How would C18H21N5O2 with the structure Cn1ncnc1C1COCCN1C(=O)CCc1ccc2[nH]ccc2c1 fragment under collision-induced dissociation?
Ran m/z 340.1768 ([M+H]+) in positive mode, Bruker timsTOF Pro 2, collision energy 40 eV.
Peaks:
|| mz || RA || Ion ||
|| 130.0658 || 100 || C9H8N+ ||
|| 84.0565 || 43 || C3H6N3+ ||
|| 86.0610 || 26 || C4H8NO+ ||
|| 144.0811 || 4 || C10H10N+ ||
|| 172.0765 || 4 || C11H10NO+ ||
|| 169.1093 || 3 || C7H13N4O+ ||
